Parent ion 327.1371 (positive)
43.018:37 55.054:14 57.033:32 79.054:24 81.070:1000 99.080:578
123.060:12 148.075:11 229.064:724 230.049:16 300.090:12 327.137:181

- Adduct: [M+H]+
- State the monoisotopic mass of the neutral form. 326.1300
- What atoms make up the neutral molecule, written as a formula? C15H22N2O4S
- Write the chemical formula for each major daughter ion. 229.064 C9H13N2O3S+; 99.080 C6H11O+; 81.070 C6H9+
- Equivalents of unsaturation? 6
- Proposed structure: CN(C)C(=O)c1cccc(S(=O)(=O)NC2CCCOCC2)c1
- Instrument: Orbitrap ID-X
- Collision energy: 20% (normalized)
